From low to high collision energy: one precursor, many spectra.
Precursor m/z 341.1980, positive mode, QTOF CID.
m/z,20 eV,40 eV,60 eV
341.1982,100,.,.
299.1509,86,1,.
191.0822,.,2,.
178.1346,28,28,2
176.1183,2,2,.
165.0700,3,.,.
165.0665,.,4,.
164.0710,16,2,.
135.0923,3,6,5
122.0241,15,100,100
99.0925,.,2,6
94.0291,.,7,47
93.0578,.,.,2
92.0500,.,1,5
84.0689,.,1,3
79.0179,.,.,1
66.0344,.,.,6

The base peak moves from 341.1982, C19H25N4O2+, at the lowest energy to 122.0241, C6H4NO2+, at the highest.
{"adduct": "[M+H]+", "fragments": "299.1509 C16H19N4O2+, 178.1346 C10H16N3+, 164.0710 C9H10NO2+, 122.0241 C6H4NO2+, 94.0291 C5H4NO+", "formula": "C19H24N4O2", "smiles": "CC(C)Oc1ccc(C(=O)N2CCN(Cc3ccccn3)CC2)cn1", "name": "1-[6-(propan-2-yloxy)pyridine-3-carbonyl]-4-[(pyridin-2-yl)methyl]piperazine"}
